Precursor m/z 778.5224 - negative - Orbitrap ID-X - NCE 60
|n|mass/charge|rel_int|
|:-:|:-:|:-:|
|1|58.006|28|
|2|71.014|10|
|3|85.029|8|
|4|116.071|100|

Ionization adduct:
[M+HCOO]-
Provide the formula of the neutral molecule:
C41H71N3O8
Chemotaxonomic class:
Organic oxygen compounds > Organooxygen compounds
Which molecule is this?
Tildipirosin
Proposed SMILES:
OC1C(OC2C(CCN3CCCCC3)CC(C)C(=O)C=CC(C)=CC(CN3CCCCC3)C(CC)OC(=O)CC(O)C2C)OC(C)C(O)C1N(C)C
